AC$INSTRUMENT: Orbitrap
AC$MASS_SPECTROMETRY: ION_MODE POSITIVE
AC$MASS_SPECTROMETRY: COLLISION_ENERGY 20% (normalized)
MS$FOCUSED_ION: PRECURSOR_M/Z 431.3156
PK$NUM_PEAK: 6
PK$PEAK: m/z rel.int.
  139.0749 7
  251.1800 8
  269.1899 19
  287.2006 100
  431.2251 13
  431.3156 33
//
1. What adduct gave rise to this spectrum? [M+H]+
2. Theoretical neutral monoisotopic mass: 430.3083
3. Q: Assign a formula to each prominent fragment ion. 287.2006 C19H27O2+, 269.1899 C19H25O+, 251.1800 C19H23+, 139.0749 C8H11O2+
4. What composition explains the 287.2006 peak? C19H27O2+
5. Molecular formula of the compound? C27H42O4
6. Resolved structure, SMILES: CC1CCC2(OC1)OC1CC3C4CC=C5CC(O)CC(O)C5(C)C4CCC3(C)C1C2C
7. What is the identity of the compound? (25RS)-Ruscogenin
8. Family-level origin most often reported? Asparagaceae
